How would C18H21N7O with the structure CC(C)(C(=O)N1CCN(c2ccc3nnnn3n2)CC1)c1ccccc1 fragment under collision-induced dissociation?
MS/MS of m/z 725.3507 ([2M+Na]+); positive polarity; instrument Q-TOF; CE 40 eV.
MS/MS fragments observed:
strong (>30%): 374.170
medium (5-30%): 291.146 292.144 318.157
weak (<5%): 272.120 319.152
